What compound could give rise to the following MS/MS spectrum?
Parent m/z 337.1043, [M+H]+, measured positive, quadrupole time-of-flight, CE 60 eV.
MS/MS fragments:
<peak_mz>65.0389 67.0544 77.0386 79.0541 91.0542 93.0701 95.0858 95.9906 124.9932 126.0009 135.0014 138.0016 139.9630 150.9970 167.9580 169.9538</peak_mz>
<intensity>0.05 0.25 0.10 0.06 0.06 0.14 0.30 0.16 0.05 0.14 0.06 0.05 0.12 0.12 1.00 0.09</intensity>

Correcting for [M+H]+, the parent compound comes out at 337.1043 - 1.0073 = 336.0970 Da.
Mass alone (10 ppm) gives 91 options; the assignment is C16H20N2O2S2, error +1.2 ppm, RDBE 8.
Peak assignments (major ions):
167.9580 C6H2NOS2+, loss of C10H19NO
150.9970 C6H3N2OS+, loss of C10H18OS
135.0014 C6H3N2S+, loss of C10H18O2S
95.0858 C7H11+, loss of C9H10N2O2S2
93.0701 C7H9+, loss of C9H12N2O2S2
79.0541 C6H7+, loss of C10H14N2O2S2
67.0544 C5H7+, loss of C11H14N2O2S2
Candidate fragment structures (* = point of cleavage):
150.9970 *c1nc2sccc2c(=O)n1*
95.0858 *CC1(*)CCCCC1
93.0701 *CC1(*)CCCCC1
79.0541 *C1(*)CCCCC1
We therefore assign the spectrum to C=CCn1c(SCC2(O)CCCCC2)nc2sccc2c1=O, a compound of formula C16H20N2O2S2.
